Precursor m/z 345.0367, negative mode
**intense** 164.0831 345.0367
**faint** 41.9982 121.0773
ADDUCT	[M-H]-
FORMULA	C15H15BrN4O
PRECURSOR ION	C15H14BrN4O-
DIAGNOSTIC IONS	41.9982 = cyanate
RDBE	10
SMILES	O=C(NN=Cc1ccc(Br)cc1)c1n[nH]c2c1CCCC2
INSTRUMENT	Orbitrap ID-X
COLLISION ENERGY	NCE 20%
